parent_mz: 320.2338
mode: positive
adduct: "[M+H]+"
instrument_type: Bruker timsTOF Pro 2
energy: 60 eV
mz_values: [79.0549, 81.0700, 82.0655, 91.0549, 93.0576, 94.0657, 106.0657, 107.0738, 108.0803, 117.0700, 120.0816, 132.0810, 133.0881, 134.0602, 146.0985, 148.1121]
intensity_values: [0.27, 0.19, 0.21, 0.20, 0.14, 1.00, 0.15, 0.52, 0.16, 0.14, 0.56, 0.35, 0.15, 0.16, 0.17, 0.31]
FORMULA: C18H29N3O2
SMILES: CNC(=O)c1ccc(C2CCCCN2CC2CCCCO2)n1C
